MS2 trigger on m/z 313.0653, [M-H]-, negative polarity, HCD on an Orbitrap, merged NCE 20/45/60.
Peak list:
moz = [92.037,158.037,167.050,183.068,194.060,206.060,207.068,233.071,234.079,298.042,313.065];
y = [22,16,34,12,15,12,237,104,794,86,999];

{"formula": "C16H14N2O3S", "smiles": "COc1ccc(S(=O)(=O)Nc2ccncc2)c2ccccc12"}
